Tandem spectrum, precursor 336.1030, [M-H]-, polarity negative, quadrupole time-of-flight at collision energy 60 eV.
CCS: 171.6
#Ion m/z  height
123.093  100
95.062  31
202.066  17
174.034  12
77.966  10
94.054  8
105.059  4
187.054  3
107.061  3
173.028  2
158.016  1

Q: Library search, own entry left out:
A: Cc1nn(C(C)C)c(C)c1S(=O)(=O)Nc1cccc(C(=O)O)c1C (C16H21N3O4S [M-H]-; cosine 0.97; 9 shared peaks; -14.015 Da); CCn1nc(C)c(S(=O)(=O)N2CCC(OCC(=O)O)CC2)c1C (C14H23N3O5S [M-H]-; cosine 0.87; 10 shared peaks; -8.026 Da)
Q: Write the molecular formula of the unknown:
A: C15H19N3O4S
Q: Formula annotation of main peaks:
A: 174.034 C5H8N3O2S-, 123.093 C7H11N2-, 95.062 C5H7N2-
Q: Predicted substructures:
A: carboxylic acid, aniline nitrogen, sulfonamide, benzene ring, pyrazole
Q: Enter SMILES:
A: CCn1nc(C)c(S(=O)(=O)Nc2cccc(C(=O)O)c2C)c1C
